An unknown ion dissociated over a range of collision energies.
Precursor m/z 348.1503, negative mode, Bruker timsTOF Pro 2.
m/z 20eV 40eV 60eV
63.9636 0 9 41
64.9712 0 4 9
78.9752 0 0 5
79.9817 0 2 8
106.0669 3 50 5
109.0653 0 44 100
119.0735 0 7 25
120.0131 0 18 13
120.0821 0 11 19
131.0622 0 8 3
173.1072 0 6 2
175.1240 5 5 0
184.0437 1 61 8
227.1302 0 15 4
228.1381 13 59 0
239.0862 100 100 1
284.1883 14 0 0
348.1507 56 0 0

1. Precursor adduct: [M-H]-
2. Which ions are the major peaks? 239.0862 C11H15N2O2S-, 227.1302 C13H15N4-, 184.0437 C8H10NO2S-, 120.0821 C8H10N-, 120.0131 C3H6NO2S-, 119.0735 C8H9N-, 63.9636 O2S-
3. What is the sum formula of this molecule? C16H23N5O2S
4. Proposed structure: c1(NCc2n[nH]c(CC)n2)ccc(C)c(S(=O)(=O)NC2CC2)c1C
